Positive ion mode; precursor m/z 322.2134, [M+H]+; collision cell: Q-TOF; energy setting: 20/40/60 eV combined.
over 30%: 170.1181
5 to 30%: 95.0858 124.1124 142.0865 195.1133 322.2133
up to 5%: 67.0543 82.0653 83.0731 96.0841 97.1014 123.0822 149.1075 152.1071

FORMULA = C17H27N3O3
SMILES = CC1CC(C(=O)O)CC(C)N1Cc1noc(C2CCCCC2)n1
